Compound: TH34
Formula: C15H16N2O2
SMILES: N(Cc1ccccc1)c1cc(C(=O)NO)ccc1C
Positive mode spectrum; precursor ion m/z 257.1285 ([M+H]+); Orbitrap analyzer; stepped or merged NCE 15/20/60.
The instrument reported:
strong (>30%): 91.0540
medium (5-30%): 134.0599 257.1288
weak (<5%): 106.0650 65.0384 179.0818 79.0541 124.0756
